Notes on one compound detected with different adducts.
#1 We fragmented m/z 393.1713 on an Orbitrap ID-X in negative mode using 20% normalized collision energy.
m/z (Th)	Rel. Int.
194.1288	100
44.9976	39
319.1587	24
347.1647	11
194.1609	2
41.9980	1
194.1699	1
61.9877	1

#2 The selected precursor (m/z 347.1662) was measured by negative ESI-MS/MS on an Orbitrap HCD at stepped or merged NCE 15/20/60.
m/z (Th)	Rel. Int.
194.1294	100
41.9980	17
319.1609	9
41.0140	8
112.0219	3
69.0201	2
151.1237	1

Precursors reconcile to 348.1731 from 393.1713 as [M+HCOO]-; 348.1735 from 347.1662 as [M-H]-.
Formula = C16H24N6OS
Fragments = from the [M-H]- precursor, 41.9980 CNO-
Smiles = C1CCCC(CC(=O)NCCc2nc(C)cs2)(Cn2cnnn2)C1
